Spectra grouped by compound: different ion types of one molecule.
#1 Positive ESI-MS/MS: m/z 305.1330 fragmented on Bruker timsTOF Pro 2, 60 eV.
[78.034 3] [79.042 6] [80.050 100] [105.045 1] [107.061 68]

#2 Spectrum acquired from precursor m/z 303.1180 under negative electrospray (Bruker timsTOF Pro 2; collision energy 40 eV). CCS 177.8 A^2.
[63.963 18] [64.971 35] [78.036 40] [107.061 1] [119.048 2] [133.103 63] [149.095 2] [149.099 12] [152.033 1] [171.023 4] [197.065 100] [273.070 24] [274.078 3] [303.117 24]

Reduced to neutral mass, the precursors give 304.1257 from 305.1330 as [M+H]+; 304.1253 from 303.1180 as [M-H]-.
FORMULA: C16H20N2O2S
FRAGMENTS: from the [M-H]- precursor, 273.070 C14H13N2O2S-; 197.065 C10H13O2S-; 133.103 C10H13-; 78.036 C5H4N-; 64.971 HO2S-
SMILES: CCC(C)c1ccc(S(=O)(=O)NCc2ccncc2)cc1
